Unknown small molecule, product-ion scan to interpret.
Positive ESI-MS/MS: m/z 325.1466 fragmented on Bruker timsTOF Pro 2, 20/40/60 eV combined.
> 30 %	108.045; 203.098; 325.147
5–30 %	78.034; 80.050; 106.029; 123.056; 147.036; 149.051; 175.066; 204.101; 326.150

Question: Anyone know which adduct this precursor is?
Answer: [M+H]+
Question: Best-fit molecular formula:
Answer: C18H17FN4O
Question: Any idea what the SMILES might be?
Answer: N#Cc1ccc(N2CCCC(NC(=O)c3cccnc3)C2)c(F)c1
